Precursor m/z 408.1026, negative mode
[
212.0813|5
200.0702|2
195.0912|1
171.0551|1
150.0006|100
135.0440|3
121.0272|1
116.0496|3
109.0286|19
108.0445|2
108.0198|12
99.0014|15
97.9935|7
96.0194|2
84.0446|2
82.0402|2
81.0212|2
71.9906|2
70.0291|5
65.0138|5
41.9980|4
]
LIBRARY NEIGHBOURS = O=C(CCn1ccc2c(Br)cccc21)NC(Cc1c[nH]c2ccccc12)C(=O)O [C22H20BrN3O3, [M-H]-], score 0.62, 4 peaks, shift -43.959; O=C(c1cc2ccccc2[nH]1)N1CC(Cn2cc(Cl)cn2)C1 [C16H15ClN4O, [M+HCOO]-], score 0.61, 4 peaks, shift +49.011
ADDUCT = [M-H]-
CANDIDATE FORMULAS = C21H19N3O4S (+0.6 ppm), C14H16F5N7S (-2.3 ppm), C12H19F4N3O8 (-2.3 ppm), C22H12FN7O (+2.8 ppm); 95 CHNOPSFCl formulas within 5 ppm
FORMULA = C21H19N3O4S
FRAGMENTS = 41.9980 CNO-
INSTRUMENT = Orbitrap ID-X
COLLISION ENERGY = NCE 60%
